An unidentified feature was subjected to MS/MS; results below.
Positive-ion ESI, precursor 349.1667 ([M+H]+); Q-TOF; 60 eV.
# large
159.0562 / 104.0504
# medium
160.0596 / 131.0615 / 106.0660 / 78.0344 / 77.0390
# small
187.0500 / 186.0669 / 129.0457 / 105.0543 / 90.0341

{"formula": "C20H20N4O2", "smiles": "CC(c1ccccn1)N(C(=O)c1nn(C)c2ccccc2c1=O)C1CC1"}
